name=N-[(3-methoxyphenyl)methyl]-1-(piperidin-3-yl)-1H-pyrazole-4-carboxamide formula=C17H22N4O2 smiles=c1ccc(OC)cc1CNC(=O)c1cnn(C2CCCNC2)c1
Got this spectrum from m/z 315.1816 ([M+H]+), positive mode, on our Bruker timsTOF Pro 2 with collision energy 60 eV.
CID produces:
- below 5%: 77.039, 82.066
- 5-30%: 91.055, 121.065
- above 30% of base peak: 84.082
Collision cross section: 193.3
